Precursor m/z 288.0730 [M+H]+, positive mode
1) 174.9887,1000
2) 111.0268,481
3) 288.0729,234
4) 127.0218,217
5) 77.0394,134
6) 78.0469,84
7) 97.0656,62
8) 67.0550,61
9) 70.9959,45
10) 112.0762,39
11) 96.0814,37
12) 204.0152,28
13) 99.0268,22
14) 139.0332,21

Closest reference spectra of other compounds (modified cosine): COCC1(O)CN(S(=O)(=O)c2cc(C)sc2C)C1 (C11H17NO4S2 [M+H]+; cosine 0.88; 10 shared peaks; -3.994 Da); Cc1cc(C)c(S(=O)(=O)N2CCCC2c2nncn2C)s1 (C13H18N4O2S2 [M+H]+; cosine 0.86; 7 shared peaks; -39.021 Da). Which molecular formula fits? C12H17NO3S2. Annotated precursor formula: C12H18NO3S2+. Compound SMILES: Cc1cc(S(=O)(=O)N2CC3(CCOC3)C2)c(C)s1. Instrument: Bruker timsTOF Pro 2. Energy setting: stepped 20/40/60 eV. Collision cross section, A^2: 163.1.
